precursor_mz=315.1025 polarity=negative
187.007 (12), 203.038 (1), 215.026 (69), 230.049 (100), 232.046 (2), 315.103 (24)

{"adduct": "[M-H]-", "formula": "C16H17ClN4O", "smiles": "CC(C)NC(=O)CN(C)c1c(C#N)cnc2ccc(Cl)cc12", "instrument": "Bruker timsTOF Pro 2", "collision_energy": "20/40/60 eV combined", "ccs": "168.5"}
